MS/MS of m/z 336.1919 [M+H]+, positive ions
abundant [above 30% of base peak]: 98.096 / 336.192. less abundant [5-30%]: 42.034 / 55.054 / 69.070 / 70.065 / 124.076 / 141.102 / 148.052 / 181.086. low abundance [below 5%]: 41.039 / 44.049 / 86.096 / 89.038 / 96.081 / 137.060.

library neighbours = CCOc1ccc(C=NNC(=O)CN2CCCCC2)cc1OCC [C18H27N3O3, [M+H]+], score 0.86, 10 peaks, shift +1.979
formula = C17H25N3O4
precursor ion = C17H26N3O4+
fragments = 148.052 C9H8O2+; 141.102 C7H13N2O+; 124.076 C7H10NO+; 98.096 C6H12N+; 70.065 C4H8N+; 69.070 C5H9+; 55.054 C4H7+; 42.034 C2H4N+
groups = amide; methoxy; tertiary amine; benzene ring; piperidine
smiles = COc1cc(C=NNC(=O)CN2CCCCC2)cc(OC)c1OC
instrument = Orbitrap ID-X, MSn scans merged into one pseudo-MS2
collision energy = NCE 20/30/40/60 merged
